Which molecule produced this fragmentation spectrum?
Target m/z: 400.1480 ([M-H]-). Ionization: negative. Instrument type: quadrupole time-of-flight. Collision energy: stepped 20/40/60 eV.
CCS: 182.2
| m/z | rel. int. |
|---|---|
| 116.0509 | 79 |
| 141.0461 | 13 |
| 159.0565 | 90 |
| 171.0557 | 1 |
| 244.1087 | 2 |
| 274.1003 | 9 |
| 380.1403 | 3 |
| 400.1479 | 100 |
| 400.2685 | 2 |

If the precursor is [M-H]-, then M = 400.1480 + 1.0073 = 401.1553 Da.
118 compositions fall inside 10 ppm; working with C21H21F2N3O3 (+0.4 ppm; RDBE 12).
Annotated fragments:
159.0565 C9H7N2O-, loss of C12H13F2NO2
141.0461 C9H5N2-, loss of C12H15F2NO3
116.0509 C8H6N-, loss of C13H14F2N2O3
Final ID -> c1(OC(F)F)ccc(CN(C)C(=O)CCNC(=O)c2c[nH]c3ccccc23)cc1 | C21H21F2N3O3
